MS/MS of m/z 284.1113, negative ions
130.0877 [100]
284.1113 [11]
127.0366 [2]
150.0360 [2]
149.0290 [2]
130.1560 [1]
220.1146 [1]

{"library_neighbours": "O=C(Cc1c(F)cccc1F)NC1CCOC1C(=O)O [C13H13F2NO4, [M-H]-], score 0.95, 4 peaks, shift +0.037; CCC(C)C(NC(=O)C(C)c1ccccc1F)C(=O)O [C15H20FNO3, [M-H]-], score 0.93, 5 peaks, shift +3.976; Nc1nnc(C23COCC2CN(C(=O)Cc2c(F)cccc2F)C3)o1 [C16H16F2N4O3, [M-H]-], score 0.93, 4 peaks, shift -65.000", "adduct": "[M-H]-", "neutral_mass": "285.1176", "formula": "C14H17F2NO3", "smiles": "CCC(C)C(NC(=O)Cc1ccc(F)cc1F)C(=O)O", "instrument": "Bruker timsTOF Pro 2", "collision_energy": "stepped 20/40/60 eV", "ccs": "167.9"}
